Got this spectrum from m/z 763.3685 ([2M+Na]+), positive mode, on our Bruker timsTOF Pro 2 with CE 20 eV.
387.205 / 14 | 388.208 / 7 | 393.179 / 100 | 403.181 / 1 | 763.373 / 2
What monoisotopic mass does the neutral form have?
370.1893
Which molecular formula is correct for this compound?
C21H26N2O4
How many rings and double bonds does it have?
10
